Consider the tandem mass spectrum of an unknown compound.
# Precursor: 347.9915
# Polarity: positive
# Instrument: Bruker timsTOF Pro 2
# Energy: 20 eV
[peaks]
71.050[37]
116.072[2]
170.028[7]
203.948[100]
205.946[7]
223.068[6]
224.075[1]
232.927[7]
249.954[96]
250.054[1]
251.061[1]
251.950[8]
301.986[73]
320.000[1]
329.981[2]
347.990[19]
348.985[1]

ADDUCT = [M+H]+
NEUTRAL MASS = 346.9827
PRECURSOR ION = C12H15BrNO4S+
FRAGMENTS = 301.986 C11H13BrNO2S+; 249.954 C7H9BrNO2S+; 203.948 C6H7BrNS+
NEUTRAL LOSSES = CH2O2 (formic acid (or H2O + CO)) to 301.986
FORMULA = C12H14BrNO4S
RDBE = 6
GROUPS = carboxylic acid, amide, thiophene, aryl bromide
SMILES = O=C(O)C(Cc1sccc1Br)NC(=O)C1CCCO1
NAME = (2S)-3-(3-bromothiophen-2-yl)-2-{[(2S)-oxolan-2-yl]formamido}propanoic acid
